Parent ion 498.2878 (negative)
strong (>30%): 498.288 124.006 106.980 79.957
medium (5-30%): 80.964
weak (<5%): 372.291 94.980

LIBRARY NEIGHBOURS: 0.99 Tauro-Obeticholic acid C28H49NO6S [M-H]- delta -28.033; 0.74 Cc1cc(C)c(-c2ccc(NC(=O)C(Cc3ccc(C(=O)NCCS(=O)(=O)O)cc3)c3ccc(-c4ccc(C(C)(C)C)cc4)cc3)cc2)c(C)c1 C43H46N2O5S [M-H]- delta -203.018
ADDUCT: [M-H]-
CANDIDATE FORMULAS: C30H37N5O2 (+0.7 ppm), C26H46Cl2F3N (-1.7 ppm), C20H44ClFN7O2P (-3.2 ppm), C26H45NO6S (-3.4 ppm); 52 CHNOPSFCl formulas within 5 ppm
FORMULA: C26H45NO6S
FRAGMENTS: 124.006 C2H6NO3S-; 106.980 C2H3O3S-; 79.957 O3S-
CLASS: Lipids and lipid-like molecules > Steroids and steroid derivatives > Bile acids, alcohols and derivatives
NP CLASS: Terpenoids / Steroids / Cholane steroids
SMILES: CC(CCC(=O)NCCS(=O)(=O)O)C1CCC2C3C(O)CC4CC(O)CCC4(C)C3CCC12C
MAIN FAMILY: Hominidae
INSTRUMENT: Orbitrap ID-X
COLLISION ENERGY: 60% (normalized)
